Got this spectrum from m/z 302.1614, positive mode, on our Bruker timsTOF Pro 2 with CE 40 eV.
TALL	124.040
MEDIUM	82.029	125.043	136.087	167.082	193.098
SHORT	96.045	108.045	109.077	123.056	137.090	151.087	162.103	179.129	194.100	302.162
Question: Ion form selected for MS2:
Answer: [M+H]+
Question: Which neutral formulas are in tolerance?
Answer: C15H19N5O2 (+0.8 ppm), C9H25Cl2N7 (-2.4 ppm), C13H24N3O3P (-4.7 ppm), C8H24N5O5P (+8.7 ppm), C13H18F3N5 (+8.9 ppm); 23 CHNOPSFCl formulas within 10 ppm
Question: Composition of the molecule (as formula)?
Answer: C15H19N5O2
Question: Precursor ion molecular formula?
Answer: C15H20N5O2+
Question: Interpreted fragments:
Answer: 193.098 C10H13N2O2+, 167.082 C8H11N2O2+, 151.087 C8H11N2O+, 136.087 C7H10N3+, 124.040 C6H6NO2+, 123.056 C6H7N2O+, 108.045 C6H6NO+, 82.029 C4H4NO+
Question: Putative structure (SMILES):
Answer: Cc1cc(N2CCN(C(=O)c3nc(C)oc3C)CC2)ncn1
